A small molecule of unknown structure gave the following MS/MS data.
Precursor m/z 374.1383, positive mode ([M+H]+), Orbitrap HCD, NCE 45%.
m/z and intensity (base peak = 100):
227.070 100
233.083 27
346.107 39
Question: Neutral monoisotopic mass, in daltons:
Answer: 373.1314
Question: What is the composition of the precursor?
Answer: C23H20NO4+
Question: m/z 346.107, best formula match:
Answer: C21H16NO4+
Question: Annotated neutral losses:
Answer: C2H4 (ethylene) to 346.107
Question: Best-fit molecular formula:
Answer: C23H19NO4
Question: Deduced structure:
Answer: CCc1ccccc1N1C(=O)c2ccc(Oc3ccccc3OC)cc2C1=O
Question: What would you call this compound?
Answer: 2-(2-ethylphenyl)-5-(2-methoxyphenoxy)-1H-isoindole-1,3(2H)-dione
